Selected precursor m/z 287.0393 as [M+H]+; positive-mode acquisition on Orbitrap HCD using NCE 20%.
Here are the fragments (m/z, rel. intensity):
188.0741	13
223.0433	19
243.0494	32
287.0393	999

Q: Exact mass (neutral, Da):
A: 286.0321
Q: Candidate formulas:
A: C12H9ClF2N2O2 (-0.1 ppm), C13H13ClFO2P (-1.9 ppm), C16H6N4S (+2.5 ppm), C8H7F5N4S (+3.0 ppm), C9H16Cl2N2O2S (+3.7 ppm); 26 CHNOPSFCl formulas within 5 ppm
Q: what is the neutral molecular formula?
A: C12H9ClF2N2O2
Q: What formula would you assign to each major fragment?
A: 243.0494 C11H10ClF2N2+
Q: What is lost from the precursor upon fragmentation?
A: CO2 (carbon dioxide) to 243.0494
Q: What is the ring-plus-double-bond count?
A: 8
Q: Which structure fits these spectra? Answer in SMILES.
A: Cc1nn(-c2ccccc2Cl)c(C(F)F)c1C(=O)O
